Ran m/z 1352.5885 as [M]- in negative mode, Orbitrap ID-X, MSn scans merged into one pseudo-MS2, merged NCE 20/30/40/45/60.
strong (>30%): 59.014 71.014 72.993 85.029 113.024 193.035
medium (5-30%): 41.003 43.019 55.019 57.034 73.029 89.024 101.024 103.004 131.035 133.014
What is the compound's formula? C62H96O32. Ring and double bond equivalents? 15. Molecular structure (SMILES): C1(C)OC(OC(=O)C23CCC4(C)C(=CCC5C6(C)CC(O)C(OC7OC(C(=O)O)C(O)C(O)C7O)C(C)(C(=O)O)C6CCC54C)C2CC(C)(C)CC3O)C(OC2OC(C)C(O)C(OC3OC(CO)C(O)C(O)C3O)C2O)C(OC2OC(CO)C(O)C(O)C2O)C1OC(C)=O.
